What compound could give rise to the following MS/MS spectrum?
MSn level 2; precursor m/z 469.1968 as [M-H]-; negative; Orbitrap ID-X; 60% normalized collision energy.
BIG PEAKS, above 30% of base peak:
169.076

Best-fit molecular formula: C24H25F3N6O. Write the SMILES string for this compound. c1[nH]c2ncccc2c1C1=CCN(C(=O)NC2CCN(c3ccc(C(F)(F)F)cn3)CC2)CC1.
